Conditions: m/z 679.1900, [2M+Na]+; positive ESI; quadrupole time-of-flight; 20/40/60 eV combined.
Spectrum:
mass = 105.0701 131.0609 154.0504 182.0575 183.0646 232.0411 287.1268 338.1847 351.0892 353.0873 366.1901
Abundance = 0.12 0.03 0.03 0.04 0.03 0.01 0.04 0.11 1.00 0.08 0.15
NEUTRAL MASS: 328.0994
FORMULA: C16H16N4O2S
GROUPS: sulfone; benzene ring
SMILES: c1ccccc1-n1nnnc1CS(=O)(=O)Cc1ccc(C)cc1
